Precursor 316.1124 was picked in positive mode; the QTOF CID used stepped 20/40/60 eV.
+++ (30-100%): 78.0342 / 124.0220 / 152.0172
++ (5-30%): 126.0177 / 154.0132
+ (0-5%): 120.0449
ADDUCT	[M+H]+
FORMULA	C16H17N3O2S
SMILES	CN(C)C(=O)c1ccc(NC(=O)CSc2ccccn2)cc1
NAME	N,N-dimethyl-4-[2-(pyridin-2-ylsulfanyl)acetamido]benzamide
